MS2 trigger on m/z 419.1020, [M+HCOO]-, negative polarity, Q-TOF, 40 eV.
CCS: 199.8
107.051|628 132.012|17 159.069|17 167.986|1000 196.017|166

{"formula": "C19H19ClN2O4", "smiles": "Cc1ccc(OCCNC(=O)CCn2c(=O)oc3cc(Cl)ccc32)cc1"}
